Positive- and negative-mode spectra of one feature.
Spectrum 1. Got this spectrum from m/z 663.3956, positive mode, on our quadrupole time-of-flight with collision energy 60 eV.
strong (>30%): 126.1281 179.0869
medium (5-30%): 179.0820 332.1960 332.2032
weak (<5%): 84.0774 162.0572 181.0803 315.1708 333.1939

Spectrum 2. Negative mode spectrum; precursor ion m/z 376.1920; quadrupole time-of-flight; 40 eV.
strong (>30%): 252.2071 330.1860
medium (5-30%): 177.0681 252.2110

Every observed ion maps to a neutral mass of 331.1942 from 663.3956 as [2M+H]+; 331.1938 from 376.1920 as [M+HCOO]-.
State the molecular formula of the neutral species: C15H29N3O3S. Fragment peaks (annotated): from the [M+HCOO]- precursor, 330.1860 C15H28N3O3S-; 252.2071 C14H26N3O-. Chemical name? 2-amino-3-cyclohexyl-N-[(1-methanesulfonylpyrrolidin-3-yl)methyl]propanamide. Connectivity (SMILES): CS(=O)(=O)N1CCC(CNC(=O)C(N)CC2CCCCC2)C1.
